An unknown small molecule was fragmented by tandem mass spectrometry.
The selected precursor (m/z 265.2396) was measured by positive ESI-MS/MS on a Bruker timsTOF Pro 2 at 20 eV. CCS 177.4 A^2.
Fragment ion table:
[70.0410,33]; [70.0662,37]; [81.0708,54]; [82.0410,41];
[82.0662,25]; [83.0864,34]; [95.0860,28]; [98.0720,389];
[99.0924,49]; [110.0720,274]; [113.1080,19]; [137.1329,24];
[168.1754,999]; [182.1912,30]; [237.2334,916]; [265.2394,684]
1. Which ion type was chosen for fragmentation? [M+H]+
2. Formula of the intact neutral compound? C15H28N4
3. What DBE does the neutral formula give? 4
4. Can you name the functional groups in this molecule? secondary amine
5. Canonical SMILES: CCn1nncc1CNCC1CCC(C(C)C)CC1
6. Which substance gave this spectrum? [(1-ethyl-1H-1,2,3-triazol-5-yl)methyl]({[4-(propan-2-yl)cyclohexyl]methyl})amine
